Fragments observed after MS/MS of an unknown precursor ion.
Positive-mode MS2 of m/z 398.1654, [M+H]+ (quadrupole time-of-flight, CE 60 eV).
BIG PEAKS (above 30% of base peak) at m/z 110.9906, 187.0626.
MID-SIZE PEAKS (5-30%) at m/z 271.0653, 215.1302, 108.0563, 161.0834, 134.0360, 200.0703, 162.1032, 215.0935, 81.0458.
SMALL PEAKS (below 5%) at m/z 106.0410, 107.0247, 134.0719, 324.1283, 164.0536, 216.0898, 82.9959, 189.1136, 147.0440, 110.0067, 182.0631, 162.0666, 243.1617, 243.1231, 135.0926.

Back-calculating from [M+H]+, 398.1654 - 1.0073 yields a neutral mass of 397.1581 Da.
Tolerance 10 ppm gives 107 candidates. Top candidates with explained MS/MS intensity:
C11H25FN9O2PS +1.9 ppm, 100%
C18H28N3O3PS -2.0 ppm, 100%
C20H23N5O2S +2.2 ppm, 100%
C19H28ClN3O2S -2.4 ppm, 100%
Fragment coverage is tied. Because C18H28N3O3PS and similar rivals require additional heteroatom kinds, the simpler C20H23N5O2S is chosen (+2.2 ppm; RDBE 12).
Assigned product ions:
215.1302 C12H15N4+, loss of C8H9NO2S
215.0935 C11H11N4O+, loss of C9H13NOS
187.0626 C9H7N4O+, loss of C11H17NOS
161.0834 C8H9N4+, loss of C12H15NO2S
110.9906 C5H3OS+, loss of C15H21N5O
Verdict: N-{3-cyclobutyl-[1,2,4]triazolo[4,3-a]pyridin-6-yl}-3-methyl-2-[(thiophen-2-yl)formamido]butanamide, formula C20H23N5O2S, SMILES CC(C)C(NC(=O)c1cccs1)C(=O)Nc1ccc2nnc(C3CCC3)n2c1.
